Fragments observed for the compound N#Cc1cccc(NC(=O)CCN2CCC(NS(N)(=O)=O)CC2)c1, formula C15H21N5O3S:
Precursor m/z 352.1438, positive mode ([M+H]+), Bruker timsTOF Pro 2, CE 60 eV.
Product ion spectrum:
strong (>30%): 70.0658 [C4H8N+] 175.0541 111.0924 [C6H11N2+] 113.1081 [C6H13N2+] 82.0658 [C5H8N+] 96.0817 [C6H10N+]
medium (5-30%): 132.0121 [C4H6NO2S+] 117.0453 [C7H5N2+] 68.0503 [C4H6N+] 84.0813 [C5H10N+] 145.0395 [C8H5N2O+] 149.0380 [C4H9N2O2S+] 83.0611 [C4H7N2+] 102.0344 [C7H4N+] 97.0761 [C5H9N2+] 131.0613 [C8H7N2+]
Ion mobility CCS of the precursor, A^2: 190.6
